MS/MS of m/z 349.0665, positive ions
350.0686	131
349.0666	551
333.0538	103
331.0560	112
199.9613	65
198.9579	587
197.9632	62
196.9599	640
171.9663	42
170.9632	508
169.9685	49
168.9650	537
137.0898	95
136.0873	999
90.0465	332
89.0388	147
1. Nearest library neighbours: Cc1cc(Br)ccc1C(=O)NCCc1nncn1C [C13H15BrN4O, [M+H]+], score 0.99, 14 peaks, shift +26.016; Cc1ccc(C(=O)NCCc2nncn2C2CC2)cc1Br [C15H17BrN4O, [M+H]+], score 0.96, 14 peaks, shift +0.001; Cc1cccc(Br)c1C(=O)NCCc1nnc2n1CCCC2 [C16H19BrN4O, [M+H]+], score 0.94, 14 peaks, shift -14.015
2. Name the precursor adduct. [M+H]+
3. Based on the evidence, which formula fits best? C15H17BrN4O
4. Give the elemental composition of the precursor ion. C15H18BrN4O+
5. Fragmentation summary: 331.0560 C15H16BrN4+, 196.9599 C8H6BrO+, 168.9650 C7H6Br+, 136.0873 C7H10N3+, 90.0465 C7H6+, 89.0388 C7H5+
6. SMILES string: Cc1c(Br)cccc1C(=O)NCCc1nncn1C1CC1
7. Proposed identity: 3-bromo-N-[2-(4-cyclopropyl-4H-1,2,4-triazol-3-yl)ethyl]-2-methylbenzamide
8. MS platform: Bruker timsTOF Pro 2
9. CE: 20/40/60 eV combined
10. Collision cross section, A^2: 176.2
